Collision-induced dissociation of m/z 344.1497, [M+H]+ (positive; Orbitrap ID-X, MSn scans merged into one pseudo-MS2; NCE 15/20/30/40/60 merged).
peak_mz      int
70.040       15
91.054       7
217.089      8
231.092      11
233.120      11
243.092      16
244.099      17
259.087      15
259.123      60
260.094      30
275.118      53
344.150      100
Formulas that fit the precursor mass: C12H21N7O3S (-0.7 ppm), C13H27Cl2N3O3 (-1.5 ppm), C17H23F2NO2S (+1.9 ppm), C20H17N5O (-2.6 ppm), C17H26FNOS2 (-4.5 ppm); 23 CHNOPSFCl formulas within 5 ppm
Best-fit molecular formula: C20H17N5O
Indicative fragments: 91.054 = benzyl/tropylium
Identify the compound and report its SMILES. CCc1ccc(-c2cc(C(=O)Nn3cnnc3)c3ccccc3n2)cc1
